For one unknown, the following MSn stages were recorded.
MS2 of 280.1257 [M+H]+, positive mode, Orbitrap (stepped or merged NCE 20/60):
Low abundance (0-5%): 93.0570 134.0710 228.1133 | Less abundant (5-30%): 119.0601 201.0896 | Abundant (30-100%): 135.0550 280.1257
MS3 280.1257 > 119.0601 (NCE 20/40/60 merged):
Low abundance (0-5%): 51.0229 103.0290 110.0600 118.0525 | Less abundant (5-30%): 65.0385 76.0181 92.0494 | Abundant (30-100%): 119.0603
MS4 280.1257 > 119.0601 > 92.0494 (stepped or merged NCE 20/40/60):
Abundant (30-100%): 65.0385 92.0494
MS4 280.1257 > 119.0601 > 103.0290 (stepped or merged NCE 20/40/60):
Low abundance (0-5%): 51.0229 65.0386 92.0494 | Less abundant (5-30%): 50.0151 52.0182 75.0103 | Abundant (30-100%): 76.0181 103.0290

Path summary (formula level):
C14H16F2N3O+ -(C7H9F2NO)-> C7H7N2+ -(CHN)-> C6H6N+
C14H16F2N3O+ -(C7H9F2NO)-> C7H7N2+ -(CH4)-> C6H3N2+
Which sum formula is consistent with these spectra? C14H15F2N3O. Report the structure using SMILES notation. Cc1cncc(-c2noc(C3(C(F)F)CCCC3)n2)c1.
